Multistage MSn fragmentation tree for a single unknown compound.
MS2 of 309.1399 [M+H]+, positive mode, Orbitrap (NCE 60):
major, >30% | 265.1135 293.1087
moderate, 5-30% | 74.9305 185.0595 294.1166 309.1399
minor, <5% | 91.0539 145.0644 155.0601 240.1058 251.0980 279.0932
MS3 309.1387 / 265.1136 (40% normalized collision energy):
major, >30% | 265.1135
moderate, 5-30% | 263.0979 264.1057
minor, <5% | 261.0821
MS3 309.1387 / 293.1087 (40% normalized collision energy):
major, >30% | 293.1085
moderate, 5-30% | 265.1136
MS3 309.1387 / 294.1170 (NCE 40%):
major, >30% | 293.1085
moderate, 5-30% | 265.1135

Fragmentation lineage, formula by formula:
C19H18FN2O+, minus C2H4O gives C17H14FN2+
C19H18FN2O+, minus CH4 gives C18H14FN2O+
C19H18FN2O+, minus CH3 gives C18H15FN2O+
Formula: C19H17FN2O
Smiles: COc1cccc(N2CCc3c(C)nc4c(F)cccc4c32)c1
